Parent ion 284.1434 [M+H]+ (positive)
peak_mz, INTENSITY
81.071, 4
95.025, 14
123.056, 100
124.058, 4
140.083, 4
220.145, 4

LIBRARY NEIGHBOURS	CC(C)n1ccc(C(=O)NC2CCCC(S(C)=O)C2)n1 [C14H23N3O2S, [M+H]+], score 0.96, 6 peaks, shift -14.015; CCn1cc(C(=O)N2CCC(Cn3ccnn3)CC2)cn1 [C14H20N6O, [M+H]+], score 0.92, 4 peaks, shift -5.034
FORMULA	C13H21N3O2S
GROUPS	amide, pyrazole
SMILES	CCn1ccc(C(=O)NC2CCCC(S(C)=O)C2)n1
INSTRUMENT	Bruker timsTOF Pro 2
COLLISION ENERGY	40 eV
CCS	163.5
